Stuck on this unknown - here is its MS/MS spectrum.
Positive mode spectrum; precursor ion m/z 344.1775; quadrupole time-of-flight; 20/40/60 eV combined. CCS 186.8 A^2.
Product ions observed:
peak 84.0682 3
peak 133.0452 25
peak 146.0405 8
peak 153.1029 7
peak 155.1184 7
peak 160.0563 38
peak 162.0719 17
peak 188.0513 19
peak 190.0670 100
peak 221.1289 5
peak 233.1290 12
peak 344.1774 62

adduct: [M+H]+
formula: C19H22FN3O2
smiles: Cc1nc2cc(F)ccc2cc1C(=O)N1CCN(C2CCOC2)CC1
